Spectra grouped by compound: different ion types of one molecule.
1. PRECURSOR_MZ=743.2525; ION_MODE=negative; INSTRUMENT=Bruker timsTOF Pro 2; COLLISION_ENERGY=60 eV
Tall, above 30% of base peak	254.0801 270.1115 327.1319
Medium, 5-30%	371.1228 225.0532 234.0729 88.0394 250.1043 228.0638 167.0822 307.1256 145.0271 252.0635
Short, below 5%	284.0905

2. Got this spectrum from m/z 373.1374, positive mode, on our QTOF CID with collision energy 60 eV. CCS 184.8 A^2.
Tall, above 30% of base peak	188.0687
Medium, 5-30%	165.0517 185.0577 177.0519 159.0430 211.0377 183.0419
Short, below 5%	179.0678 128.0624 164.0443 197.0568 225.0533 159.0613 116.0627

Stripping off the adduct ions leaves 372.1299 from 743.2525 as [2M-H]-, 372.1301 from 373.1374 as [M+H]+.
Elemental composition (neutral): C17H19F3N2O4
Assigned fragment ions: from the [2M-H]- precursor, 371.1228 C17H18F3N2O4-, 270.1115 C14H15F3NO-, 254.0801 C13H11F3NO-, 225.0532 C12H8F3O-, 88.0394 C3H6NO2-
2D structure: CN(CC(=O)O)C(=O)C1CCC(=O)N(C)C1c1ccc(C(F)(F)F)cc1
